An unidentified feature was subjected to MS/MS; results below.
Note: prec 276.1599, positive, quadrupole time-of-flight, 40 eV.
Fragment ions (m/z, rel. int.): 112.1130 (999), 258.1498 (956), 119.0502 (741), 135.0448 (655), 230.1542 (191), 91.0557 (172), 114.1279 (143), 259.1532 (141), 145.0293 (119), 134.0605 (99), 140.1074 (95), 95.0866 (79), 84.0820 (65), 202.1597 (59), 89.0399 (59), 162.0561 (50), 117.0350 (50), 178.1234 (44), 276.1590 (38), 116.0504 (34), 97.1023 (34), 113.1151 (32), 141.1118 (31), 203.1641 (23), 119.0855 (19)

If [M+H]+ is correct, the neutral compound is 276.1599 - 1.0073 = 275.1526 Da.
Entry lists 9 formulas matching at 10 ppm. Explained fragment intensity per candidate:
C9H21N7OS -0.7 ppm, 71%
C16H21NO3 +1.7 ppm, 95%
C11H22ClN5O +4.9 ppm, 65%
C9H18FN7O2 +7.4 ppm, 61%
With C16H21NO3, the peak at m/z 230.1542 becomes C15H20NO+; with C9H21N7OS it stays unassigned.
In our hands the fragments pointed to C16H21NO3: +1.7 ppm, RDBE 7.
Diagnostic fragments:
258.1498 C16H20NO2+, loss of water (H2O)
230.1542 C15H20NO+, loss of formic acid (or H2O + CO) (CH2O2)
145.0293 C9H5O2+, loss of C7H17NO
135.0448 C8H7O2+, loss of C8H15NO
134.0605 C8H8NO+, loss of C8H14O2
119.0502 C8H7O+, loss of C8H15NO2
114.1279 C7H16N+, loss of C9H6O3
112.1130 C7H14N+, loss of C9H8O3
91.0557 C7H7+, loss of C9H15NO3; benzyl/tropylium
All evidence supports C16H21NO3 with the connectivity CC1(C)CCCN(C(=O)Cc2cccc(C(=O)O)c2)C1.
